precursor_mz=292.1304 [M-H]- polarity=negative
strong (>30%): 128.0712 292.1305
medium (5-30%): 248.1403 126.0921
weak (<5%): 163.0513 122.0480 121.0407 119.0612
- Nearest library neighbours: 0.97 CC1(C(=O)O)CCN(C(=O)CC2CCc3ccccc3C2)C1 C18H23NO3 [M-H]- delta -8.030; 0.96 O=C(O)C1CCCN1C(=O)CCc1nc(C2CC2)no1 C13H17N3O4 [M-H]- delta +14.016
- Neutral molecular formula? C14H19N3O4
- Formula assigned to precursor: C14H18N3O4-
- For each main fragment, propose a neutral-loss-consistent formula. 248.1403 C13H18N3O2-, 128.0712 C6H10NO2-, 126.0921 C7H12NO-
- Any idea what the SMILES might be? O=C(O)C1CCCCN1C(=O)CCc1nc(C2CC2)no1
- MS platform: Bruker timsTOF Pro 2
- Collision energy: 20/40/60 eV combined
- CCS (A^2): 177.7
